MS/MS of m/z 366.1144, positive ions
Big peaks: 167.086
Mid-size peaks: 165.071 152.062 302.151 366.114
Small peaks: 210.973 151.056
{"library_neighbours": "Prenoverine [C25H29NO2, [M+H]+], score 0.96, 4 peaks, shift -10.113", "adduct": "[M+Na]+", "formula": "C19H21NO3S", "fragments": "167.086 C13H11+", "name": "2-diphenylmethanesulfonyl-1-(pyrrolidin-1-yl)ethan-1-one", "smiles": "O=C(CS(=O)(=O)C(c1ccccc1)c1ccccc1)N1CCCC1", "instrument": "Bruker timsTOF Pro 2", "collision_energy": "20/40/60 eV combined", "ccs": "190.2"}
